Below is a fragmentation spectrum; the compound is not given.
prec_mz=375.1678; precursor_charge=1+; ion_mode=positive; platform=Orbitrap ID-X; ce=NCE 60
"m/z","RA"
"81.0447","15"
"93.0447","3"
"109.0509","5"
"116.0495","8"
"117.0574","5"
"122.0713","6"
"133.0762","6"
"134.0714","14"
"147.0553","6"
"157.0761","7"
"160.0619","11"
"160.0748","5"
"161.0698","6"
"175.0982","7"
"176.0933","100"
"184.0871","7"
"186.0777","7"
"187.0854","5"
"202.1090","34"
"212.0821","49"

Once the [M+H]+ adduct is accounted for, M = 375.1678 - 1.0073 = 374.1605 Da.
A 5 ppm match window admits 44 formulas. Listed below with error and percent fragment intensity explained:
C19H18N8O +0.4 ppm, 100%
C16H19FN8O2 -2.6 ppm, 100%
C17H23N6O2P -4.0 ppm, 100%
C18H23ClN6O -4.4 ppm, 100%
Equal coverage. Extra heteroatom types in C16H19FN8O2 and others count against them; C19H18N8O stands (+0.4 ppm, RDBE 15).
Can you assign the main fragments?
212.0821 C12H10N3O+, loss of C7H9N5
202.1090 C10H12N5+, loss of C9H7N3O
184.0871 C11H10N3+, loss of C8H9N5O
176.0933 C8H10N5+, loss of C11H9N3O
160.0619 C7H6N5+, loss of C12H13N3O
134.0714 C7H8N3+, loss of C12H11N5O
81.0447 C4H5N2+, loss of C15H14N6O
The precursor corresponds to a C19H18N8O species with structure Cc1nc2ncnn2c(N2CC(n3nc(-c4ccncc4)ccc3=O)C2)c1C.
